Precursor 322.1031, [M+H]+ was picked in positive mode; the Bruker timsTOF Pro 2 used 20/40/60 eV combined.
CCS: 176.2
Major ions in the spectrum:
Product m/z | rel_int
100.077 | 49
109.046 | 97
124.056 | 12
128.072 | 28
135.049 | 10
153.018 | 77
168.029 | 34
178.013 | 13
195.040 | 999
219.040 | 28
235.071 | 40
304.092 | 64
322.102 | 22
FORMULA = C15H16FN3O2S
SMILES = N(C(C)=O)C(C)(C)C(=O)Nc1nc(-c2ccc(F)cc2)cs1
